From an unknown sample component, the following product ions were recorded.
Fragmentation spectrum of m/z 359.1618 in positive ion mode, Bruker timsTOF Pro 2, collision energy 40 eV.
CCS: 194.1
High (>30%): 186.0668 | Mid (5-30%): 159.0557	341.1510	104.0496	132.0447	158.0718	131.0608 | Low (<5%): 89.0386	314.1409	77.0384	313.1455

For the [M+H]+ case the neutral comes to 359.1618 - 1.0073 = 358.1545 Da.
For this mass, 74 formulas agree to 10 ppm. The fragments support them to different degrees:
C20H18N6O +0.9 ppm, 100%
C17H19FN6O2 -2.3 ppm, 100%
C19H22N2O5 +4.6 ppm, 100%
The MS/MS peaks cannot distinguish C20H18N6O from C19H22N2O5. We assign C20H18N6O (+0.9 ppm error, RDBE 15).
Assign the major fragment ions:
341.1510 C20H17N6+, loss of water (H2O)
186.0668 C10H8N3O+, loss of C10H11N3
158.0718 C9H8N3+, loss of C11H11N3O
132.0447 C8H6NO+, loss of C12H13N5
104.0496 C7H6N+, loss of C13H13N5O
Proposed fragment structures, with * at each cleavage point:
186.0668 *C(=O)c1ccc(-n2cncn2)c(C)c1
158.0718 *c1ccc(-n2cncn2)c(C)c1
132.0447 *NC(=O)c1ccc(*)c(C)c1
Hit: 3-methyl-N-[2-(4-methyl-1H-imidazol-2-yl)phenyl]-4-(1H-1,2,4-triazol-1-yl)benzamide, C20H18N6O, Cc1c[nH]c(-c2ccccc2NC(=O)c2ccc(-n3cncn3)c(C)c2)n1
